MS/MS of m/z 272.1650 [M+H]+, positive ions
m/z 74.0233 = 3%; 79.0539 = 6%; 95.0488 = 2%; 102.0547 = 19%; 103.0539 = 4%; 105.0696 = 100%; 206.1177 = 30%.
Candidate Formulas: C12H24F3NS (-1.6 ppm), C17H21NO2 (+1.8 ppm), C7H22FN7OS (-4.9 ppm), C12H22ClN5 (+5.0 ppm); 9 CHNOPSFCl formulas within 5 ppm
Formula: C17H21NO2
Precursor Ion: C17H22NO2+
Groups: ester; tertiary amine; benzene ring; pyrrolidine
Smiles: CCOC(=O)C1C2C=CC(C2)N1C(C)c1ccccc1
Instrument: Orbitrap ID-X
Collision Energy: NCE 15/20/60 merged
